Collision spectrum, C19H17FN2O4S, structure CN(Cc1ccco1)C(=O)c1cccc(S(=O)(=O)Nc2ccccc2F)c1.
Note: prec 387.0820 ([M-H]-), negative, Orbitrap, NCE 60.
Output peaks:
high:
110.0406, 109.0328
mid:
249.0259, 172.9945, 186.0716, 241.0773, 152.9884, 281.0158, 307.0551
low:
105.0214, 184.0563, 89.0264, 174.0022, 166.0657, 305.0399, 63.9619
